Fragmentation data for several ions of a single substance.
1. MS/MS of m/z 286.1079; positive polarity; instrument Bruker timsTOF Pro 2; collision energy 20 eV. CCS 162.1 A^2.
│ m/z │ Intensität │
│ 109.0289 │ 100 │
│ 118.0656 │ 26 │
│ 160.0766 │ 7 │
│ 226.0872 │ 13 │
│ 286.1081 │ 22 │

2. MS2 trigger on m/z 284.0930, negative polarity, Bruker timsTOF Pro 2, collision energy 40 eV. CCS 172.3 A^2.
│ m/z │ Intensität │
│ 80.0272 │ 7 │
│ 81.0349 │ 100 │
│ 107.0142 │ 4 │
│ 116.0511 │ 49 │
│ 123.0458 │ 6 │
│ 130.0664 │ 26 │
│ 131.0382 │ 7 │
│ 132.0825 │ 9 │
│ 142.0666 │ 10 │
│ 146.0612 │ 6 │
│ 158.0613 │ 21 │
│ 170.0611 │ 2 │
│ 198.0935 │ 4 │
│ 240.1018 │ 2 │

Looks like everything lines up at 285.1006 from 286.1079 as [M+H]+; 285.1003 from 284.0930 as [M-H]- neutral.
1. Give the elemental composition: C16H15NO4
2. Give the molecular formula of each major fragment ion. from the [M-H]- precursor, 158.0613 C10H8NO-; 142.0666 C10H8N-; 130.0664 C9H8N-; 116.0511 C8H6N-; 81.0349 C5H5O-
3. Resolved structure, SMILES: Cc1ccc(C(=O)N2CC(CC(=O)O)c3ccccc32)o1
4. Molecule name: 2-[1-(5-methylfuran-2-carbonyl)-2,3-dihydro-1H-indol-3-yl]acetic acid
